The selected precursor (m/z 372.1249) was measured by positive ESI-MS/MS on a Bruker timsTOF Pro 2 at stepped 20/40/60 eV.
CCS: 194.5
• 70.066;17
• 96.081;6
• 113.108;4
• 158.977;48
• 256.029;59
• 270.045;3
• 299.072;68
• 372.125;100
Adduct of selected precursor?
[M+H]+
Determine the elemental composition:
C17H23Cl2N3O2
Main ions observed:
299.072 C14H17Cl2N2O+, 256.029 C12H12Cl2NO+, 158.977 C7H5Cl2+, 96.081 C6H10N+, 70.066 C4H8N+
Which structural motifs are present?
amide, tertiary amine, benzene ring, piperidine, aryl chloride
SMILES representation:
CN(C)C(=O)CN1CCC(NC(=O)Cc2ccc(Cl)c(Cl)c2)CC1
